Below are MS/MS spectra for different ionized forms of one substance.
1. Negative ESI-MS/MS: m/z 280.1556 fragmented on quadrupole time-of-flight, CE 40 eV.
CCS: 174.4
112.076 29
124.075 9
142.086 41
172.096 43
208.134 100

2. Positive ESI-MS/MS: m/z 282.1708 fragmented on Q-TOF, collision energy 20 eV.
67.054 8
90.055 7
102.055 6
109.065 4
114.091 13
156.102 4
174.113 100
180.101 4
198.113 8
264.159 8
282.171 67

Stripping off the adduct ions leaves 281.1629 from 280.1556 as [M-H]-, 281.1635 from 282.1708 as [M+H]+.
formula	C15H23NO4
fragments	from the [M-H]- precursor, 172.096 C8H14NO3-, 142.086 C7H12NO2-, 124.075 C7H10NO-, 112.076 C6H10NO-
smiles	O=C(O)CCN(C(=O)CC1C=CCC1)C1CCOCC1
